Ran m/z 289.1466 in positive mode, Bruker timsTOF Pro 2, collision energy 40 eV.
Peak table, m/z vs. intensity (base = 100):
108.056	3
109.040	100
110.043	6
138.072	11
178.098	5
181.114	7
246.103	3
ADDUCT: [M+H]+
FORMULA: C15H17FN4O
SMILES: c1(C)cc(C(=O)N2CCN(c3ccccc3F)CC2)[nH]n1
NAME: 1-(2-fluorophenyl)-4-(3-methyl-1H-pyrazole-5-carbonyl)piperazine
